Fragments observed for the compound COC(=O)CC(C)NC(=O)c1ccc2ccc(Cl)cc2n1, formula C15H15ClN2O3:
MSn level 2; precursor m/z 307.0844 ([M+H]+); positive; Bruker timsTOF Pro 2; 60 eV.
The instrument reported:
99.024	24
126.035	104	C9H4N+
127.042	149	C9H5N+
135.000	33
154.041	35
162.011	999	C9H5ClN+
Collision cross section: 171.9
